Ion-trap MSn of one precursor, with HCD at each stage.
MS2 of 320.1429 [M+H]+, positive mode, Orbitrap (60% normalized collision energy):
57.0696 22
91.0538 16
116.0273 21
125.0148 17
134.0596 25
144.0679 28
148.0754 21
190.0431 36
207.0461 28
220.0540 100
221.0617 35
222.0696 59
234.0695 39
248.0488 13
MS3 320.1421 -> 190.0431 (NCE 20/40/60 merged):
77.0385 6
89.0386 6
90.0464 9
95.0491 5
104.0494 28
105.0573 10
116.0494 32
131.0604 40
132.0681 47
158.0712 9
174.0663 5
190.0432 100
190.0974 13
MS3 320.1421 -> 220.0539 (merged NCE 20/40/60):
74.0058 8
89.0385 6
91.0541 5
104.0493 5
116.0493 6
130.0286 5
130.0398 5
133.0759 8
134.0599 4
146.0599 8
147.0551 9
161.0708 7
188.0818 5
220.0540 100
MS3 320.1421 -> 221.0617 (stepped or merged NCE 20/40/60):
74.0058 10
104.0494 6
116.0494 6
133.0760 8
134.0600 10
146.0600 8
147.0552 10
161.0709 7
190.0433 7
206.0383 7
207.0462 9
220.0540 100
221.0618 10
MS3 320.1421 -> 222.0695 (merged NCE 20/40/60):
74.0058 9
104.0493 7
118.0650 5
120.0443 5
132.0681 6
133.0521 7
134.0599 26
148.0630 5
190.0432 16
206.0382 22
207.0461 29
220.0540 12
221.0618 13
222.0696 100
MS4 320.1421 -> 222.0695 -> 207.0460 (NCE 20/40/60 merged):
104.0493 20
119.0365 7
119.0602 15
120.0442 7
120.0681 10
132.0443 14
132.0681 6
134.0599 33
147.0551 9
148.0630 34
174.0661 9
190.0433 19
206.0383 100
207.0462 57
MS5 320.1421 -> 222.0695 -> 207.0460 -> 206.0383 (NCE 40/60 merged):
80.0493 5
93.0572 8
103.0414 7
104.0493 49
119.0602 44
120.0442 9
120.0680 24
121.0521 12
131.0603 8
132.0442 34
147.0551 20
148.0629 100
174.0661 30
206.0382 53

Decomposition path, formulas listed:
C16H22N3O2S+ -(C7H14O2)-> C9H8N3S+
C16H22N3O2S+ -(C6H12O)-> C10H10N3OS+
C16H22N3O2S+ -(C6H11O)-> C10H11N3OS+
C16H22N3O2S+ -(C6H10O)-> C10H12N3OS+ -(CH3)-> C9H9N3OS+ -(H)-> C9H8N3OS+
- From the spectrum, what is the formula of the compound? C16H21N3O2S
- What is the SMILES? n1nc(-c2ccccc2OC)n(C)c1SCC(=O)C(C)(C)C
